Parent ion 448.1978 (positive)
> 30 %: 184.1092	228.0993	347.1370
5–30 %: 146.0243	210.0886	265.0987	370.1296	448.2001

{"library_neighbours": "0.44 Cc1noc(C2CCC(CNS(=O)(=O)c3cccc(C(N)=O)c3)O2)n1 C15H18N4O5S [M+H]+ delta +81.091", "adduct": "[M+H]+", "candidate_formulas": "C24H25N5O4 (-0.3 ppm), C15H35FN5O3PS2 (+0.5 ppm), C17H31ClN7O3P (-2.1 ppm), C23H29NO8 (+2.7 ppm), C24H28ClF2N3O (+3.6 ppm); 77 CHNOPSFCl formulas within 5 ppm", "formula": "C24H25N5O4", "fragments": "370.1296 C21H16N5O2+; 146.0243 C8H4NO2+", "smiles": "C12(CCN(C(=O)Nc3cccc(C(=O)N4CCc5ccccc54)c3)CC1)NC(=O)N(C)C2=O", "instrument": "Orbitrap ID-X", "collision_energy": "20% (normalized)"}
